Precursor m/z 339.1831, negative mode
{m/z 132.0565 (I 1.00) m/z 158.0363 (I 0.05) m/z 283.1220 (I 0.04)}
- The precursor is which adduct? [M-H]-
- Candidate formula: C19H24N4O2
- Molecular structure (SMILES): CC(C)(C)n1c(NC(=O)CCc2c(C)noc2C)nc2ccccc21
- Which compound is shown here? N-(1-tert-butyl-1H-1,3-benzodiazol-2-yl)-3-(3,5-dimethyl-1,2-oxazol-4-yl)propanamide
- Instrument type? Bruker timsTOF Pro 2
- Energy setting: 40 eV
- Collision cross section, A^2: 185.4
